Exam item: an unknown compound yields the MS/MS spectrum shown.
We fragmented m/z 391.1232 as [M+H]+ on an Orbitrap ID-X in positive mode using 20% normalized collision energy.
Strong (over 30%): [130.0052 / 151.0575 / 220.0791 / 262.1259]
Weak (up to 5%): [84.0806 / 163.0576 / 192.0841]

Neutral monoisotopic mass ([M+H]+): 391.1232 - 1.0073 = 390.1159 Da
Entry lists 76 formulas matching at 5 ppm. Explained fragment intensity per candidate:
C15H24Cl2N6S -0.3 ppm, 100%
C11H19N8O6P -1.5 ppm, 100%
C20H23ClN2O2S -2.4 ppm, 100%
Fragment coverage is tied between C20H23ClN2O2S and C15H24Cl2N6S; the assignment is C20H23ClN2O2S (-2.4 ppm, RDBE 10).
The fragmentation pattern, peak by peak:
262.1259 C15H20NOS+, loss of C5H4ClNO
220.0791 C12H14NOS+, loss of C8H10ClNO
192.0841 C11H14NS+, loss of C9H10ClNO2
151.0575 C9H11S+, loss of C11H13ClN2O2
130.0052 C5H5ClNO+, loss of C15H19NOS
Fragmentation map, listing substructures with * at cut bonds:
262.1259 *C1CCN(C(=O)C2(c3cccs3)CCCC2)CC1
151.0575 *C1(c2cccs2)CCCC1
130.0052 *Oc1ccncc1Cl
Identified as O=C(N1CCC(Oc2ccncc2Cl)CC1)C1(c2cccs2)CCCC1 (molecular formula C20H23ClN2O2S).
